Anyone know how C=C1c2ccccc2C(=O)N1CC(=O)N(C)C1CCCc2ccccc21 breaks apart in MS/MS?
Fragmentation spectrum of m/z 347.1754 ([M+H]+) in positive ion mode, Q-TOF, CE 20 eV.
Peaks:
mz_values = [131.0864, 132.0434, 158.0605, 186.0546, 217.0974, 288.1367, 316.1375];
intensity_values = [100, 4, 40, 72, 61, 4, 2];
ion = ["C10H11+", "C8H6NO+", "C10H8NO+", "C11H8NO2+", "C12H13N2O2+", "C20H18NO+", ""]
